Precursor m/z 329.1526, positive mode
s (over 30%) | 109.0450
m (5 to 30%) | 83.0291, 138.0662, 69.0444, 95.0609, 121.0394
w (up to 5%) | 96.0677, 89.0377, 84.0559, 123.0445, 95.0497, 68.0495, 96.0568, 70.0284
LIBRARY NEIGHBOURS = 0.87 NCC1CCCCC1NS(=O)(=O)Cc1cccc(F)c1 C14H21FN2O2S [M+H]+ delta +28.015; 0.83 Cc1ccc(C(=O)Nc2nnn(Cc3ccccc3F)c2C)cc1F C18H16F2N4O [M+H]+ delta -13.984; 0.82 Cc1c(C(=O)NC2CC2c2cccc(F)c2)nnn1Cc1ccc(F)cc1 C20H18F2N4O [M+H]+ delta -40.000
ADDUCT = [M+H]+
FORMULA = C16H17FN6O
SMILES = Cc1n[nH]c(C)c1NC(=O)Nc1ccnn1Cc1ccc(F)cc1
INSTRUMENT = Bruker timsTOF Pro 2
COLLISION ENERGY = 60 eV
CCS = 176.6
